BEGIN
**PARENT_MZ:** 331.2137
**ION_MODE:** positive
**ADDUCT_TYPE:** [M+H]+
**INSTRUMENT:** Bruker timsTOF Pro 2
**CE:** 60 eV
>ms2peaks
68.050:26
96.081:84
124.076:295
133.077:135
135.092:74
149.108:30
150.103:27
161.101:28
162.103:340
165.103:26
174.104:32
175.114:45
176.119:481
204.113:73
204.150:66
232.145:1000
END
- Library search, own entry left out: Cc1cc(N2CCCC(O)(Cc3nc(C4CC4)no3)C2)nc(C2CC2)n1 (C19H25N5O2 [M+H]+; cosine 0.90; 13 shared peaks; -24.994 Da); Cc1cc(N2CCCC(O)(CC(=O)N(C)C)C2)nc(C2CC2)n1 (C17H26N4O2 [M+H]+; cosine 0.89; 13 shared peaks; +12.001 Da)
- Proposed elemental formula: C18H26N4O2
- Neutral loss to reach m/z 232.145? C5H9NO
- Deduced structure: Cc1cc(N2CCCC(O)(C(=O)N3CCCC3)C2)nc(C2CC2)n1
